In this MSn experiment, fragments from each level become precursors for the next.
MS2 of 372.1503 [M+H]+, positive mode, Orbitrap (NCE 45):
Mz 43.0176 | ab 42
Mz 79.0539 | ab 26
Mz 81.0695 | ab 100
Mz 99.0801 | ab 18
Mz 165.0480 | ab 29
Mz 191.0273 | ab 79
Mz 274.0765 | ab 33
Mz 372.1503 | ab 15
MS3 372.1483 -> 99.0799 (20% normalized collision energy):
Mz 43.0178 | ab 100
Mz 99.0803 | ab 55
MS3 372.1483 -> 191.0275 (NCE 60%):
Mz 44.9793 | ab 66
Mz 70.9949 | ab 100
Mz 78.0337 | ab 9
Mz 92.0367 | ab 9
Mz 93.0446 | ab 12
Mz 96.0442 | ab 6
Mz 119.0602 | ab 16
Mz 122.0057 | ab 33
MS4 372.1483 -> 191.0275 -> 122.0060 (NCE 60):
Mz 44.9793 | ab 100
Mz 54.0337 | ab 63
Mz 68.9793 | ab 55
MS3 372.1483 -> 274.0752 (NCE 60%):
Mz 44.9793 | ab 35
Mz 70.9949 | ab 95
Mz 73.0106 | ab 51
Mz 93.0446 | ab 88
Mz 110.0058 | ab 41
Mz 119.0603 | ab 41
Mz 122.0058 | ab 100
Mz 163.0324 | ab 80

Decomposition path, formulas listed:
C18H22N5O2S+ -(C12H11N5OS)-> C6H11O+
C18H22N5O2S+ -(C9H15N3O)-> C9H7N2OS+
C18H22N5O2S+ -(C6H10O)-> C12H12N5OS+
formula: C18H21N5O2S
smiles: Cc1nc(-n2cccc2)sc1C(=O)Nc1cnn(CC2CCCCO2)c1
